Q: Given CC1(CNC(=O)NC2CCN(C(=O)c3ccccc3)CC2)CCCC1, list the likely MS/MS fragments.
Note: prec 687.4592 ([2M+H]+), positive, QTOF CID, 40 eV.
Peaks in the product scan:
105.034 24 C7H5O+
114.128 110 C7H16N+
188.108 115 C12H14NO+
205.134 999 C12H17N2O+
231.114 273 C13H15N2O2+
344.234 869 C20H30N3O2+
CCS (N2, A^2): 271.8
